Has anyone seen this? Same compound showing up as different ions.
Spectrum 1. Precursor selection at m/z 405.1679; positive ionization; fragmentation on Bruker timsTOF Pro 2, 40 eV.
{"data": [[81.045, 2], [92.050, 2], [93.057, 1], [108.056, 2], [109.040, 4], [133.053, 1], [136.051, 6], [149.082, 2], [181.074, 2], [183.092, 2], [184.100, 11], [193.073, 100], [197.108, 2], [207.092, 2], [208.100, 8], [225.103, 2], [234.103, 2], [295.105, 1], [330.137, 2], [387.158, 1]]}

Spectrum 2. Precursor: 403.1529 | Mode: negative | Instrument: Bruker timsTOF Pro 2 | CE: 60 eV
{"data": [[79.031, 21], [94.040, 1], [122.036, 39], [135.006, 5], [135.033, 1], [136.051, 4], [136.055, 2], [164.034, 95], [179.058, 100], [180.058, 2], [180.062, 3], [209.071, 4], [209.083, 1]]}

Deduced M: 404.1606 from 405.1679 as [M+H]+; 404.1602 from 403.1529 as [M-H]-.
1. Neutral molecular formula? C21H20N6O3
2. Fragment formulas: from the [M-H]- precursor, 209.071 C13H9N2O-, 179.058 C7H7N4O2-
3. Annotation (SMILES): Cn1c(=O)c2c(ncn2CC(=O)Nc2ccc(Nc3ccccc3)cc2)n(C)c1=O
